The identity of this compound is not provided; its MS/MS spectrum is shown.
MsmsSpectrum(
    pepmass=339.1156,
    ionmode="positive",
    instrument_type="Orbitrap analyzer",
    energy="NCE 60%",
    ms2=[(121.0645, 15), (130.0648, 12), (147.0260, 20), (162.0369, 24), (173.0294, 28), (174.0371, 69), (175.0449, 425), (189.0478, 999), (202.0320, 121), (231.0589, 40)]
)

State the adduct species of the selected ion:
[M+H]+
Monoisotopic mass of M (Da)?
338.1089
Formula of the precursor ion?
C19H19N2O2S+
Top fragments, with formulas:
231.0589 C12H11N2OS+; 202.0320 C11H8NOS+; 189.0478 C10H9N2S+; 175.0449 C10H9NS+; 174.0371 C10H8NS+
Composition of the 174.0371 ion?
C10H8NS+
Single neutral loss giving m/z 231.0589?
C7H8O
Which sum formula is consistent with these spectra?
C19H18N2O2S
Equivalents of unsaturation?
12
Which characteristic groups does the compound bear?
amide, benzene ring, pyridine, thiophene
Canonical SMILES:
Cc1ccccc1OCC(=O)NCc1cncc(-c2ccsc2)c1
